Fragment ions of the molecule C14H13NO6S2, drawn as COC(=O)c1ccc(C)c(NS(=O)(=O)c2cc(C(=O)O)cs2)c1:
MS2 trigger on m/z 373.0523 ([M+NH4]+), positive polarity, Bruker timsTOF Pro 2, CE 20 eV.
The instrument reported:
165.0795 231
324.0001 999 C13H10NO5S2+
325.9966 146
338.0159 522 C14H12NO5S2+
340.0129 57
356.0249 37 C14H14NO6S2+
